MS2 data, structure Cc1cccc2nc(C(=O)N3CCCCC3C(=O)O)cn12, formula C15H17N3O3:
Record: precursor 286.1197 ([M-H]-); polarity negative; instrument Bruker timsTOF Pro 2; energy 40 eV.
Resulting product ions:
       m/e  Rel. Int. Annotation
================================
    90.034          6     C6H4N-
   104.050          3
   107.061         58
   117.045          6    C7H5N2-
   129.046         24    C8H5N2-
   131.061         48    C8H7N2-
   157.041        100   C9H5N2O-
   162.092          6
   200.119          4  C12H14N3-
   226.099          3 C13H12N3O-
   242.130         12 C14H16N3O-
   268.110          5 C15H14N3O2-
CCS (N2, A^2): 253.1
